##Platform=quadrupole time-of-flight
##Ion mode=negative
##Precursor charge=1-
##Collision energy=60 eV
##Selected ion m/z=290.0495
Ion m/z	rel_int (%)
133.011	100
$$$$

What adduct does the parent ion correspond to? [M-H]-
Formula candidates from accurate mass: C14H13NO4S (+0.9 ppm), C10H13NO9 (-7.7 ppm), C7H13F3N3O4P (-9.6 ppm), C10H15ClN3O3P (+9.7 ppm); 46 CHNOPSFCl formulas within 10 ppm
Which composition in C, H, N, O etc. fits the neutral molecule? C14H13NO4S
Q: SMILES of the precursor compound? O=C(O)C1COCCN1C(=O)c1cc2ccccc2s1
Which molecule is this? 4-(1-benzothiophene-2-carbonyl)morpholine-3-carboxylic acid
